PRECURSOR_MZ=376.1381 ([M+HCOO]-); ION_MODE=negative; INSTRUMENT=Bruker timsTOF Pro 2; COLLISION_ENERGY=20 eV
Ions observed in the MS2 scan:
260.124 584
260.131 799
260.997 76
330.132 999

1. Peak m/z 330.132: C16H19F3NO3-
2. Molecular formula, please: C16H20F3NO3
3. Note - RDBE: 6
4. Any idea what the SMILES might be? CCC(NC(=O)c1cccc2c1OCC2(C)C)C(O)C(F)(F)F
